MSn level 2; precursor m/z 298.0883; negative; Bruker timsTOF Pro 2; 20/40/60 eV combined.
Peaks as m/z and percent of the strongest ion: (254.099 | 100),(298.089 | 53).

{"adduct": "[M-H]-", "neutral_mass": "299.0958", "candidate_formulas": "C14H19Cl2N3 (-0.1 ppm), C17H14FNO3 (-0.7 ppm), C9H18FN3O5S (+1.5 ppm), C12H23ClFNS2 (+3.8 ppm), C10H19FNO6P (+7.3 ppm); 41 CHNOPSFCl formulas within 10 ppm", "formula": "C17H14FNO3", "precursor_ion": "C17H13FNO3-", "neutral_losses": "CO2 (carbon dioxide) to 254.099", "rdbe": "11", "smiles": "O=C(O)c1ccc2c(c1)CN(C(=O)c1cccc(F)c1)CC2", "name": "2-(3-fluorobenzoyl)-1,2,3,4-tetrahydroisoquinoline-7-carboxylic acid"}
